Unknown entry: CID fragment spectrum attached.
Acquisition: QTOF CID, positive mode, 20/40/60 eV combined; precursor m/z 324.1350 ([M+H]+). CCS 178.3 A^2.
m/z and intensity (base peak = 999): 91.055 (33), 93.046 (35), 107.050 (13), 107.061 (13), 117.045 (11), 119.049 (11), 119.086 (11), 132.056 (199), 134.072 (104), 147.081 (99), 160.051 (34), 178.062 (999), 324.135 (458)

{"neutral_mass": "323.1270", "precursor_ion": "C18H18N3O3+", "fragments": "178.062 C8H8N3O2+; 160.051 C8H6N3O+; 147.081 C10H11O+; 134.072 C7H8N3+; 132.056 C7H6N3+; 91.055 C7H7+", "diagnostic_ions": "91.055 = benzyl/tropylium", "formula": "C18H17N3O3", "groups": "ester; benzene ring; pyridine; imidazole", "smiles": "Cn1cnc2cc(C(=O)OCC3CCOc4ccccc43)cnc21"}
